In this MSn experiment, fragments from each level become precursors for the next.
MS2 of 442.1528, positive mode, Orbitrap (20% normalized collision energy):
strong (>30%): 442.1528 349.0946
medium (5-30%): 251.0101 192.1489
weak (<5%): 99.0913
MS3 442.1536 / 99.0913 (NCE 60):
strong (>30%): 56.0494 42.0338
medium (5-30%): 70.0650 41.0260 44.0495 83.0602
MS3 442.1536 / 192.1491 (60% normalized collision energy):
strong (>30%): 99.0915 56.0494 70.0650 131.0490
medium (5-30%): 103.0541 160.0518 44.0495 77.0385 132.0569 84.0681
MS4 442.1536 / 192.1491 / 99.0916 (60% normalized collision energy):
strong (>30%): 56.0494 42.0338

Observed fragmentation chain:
C23H25ClN3O4+, minus C18H14ClNO4 gives C5H11N2+
C23H25ClN3O4+, minus C12H7ClO4 gives C11H18N3+, minus C6H7N gives C5H11N2+
Which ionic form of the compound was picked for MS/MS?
[M+H]+
Proposed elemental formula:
C23H24ClN3O4
Please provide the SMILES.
Cc1c(CC(=O)N2CCN(CCc3ccccn3)CC2)c(=O)oc2cc(O)c(Cl)cc12
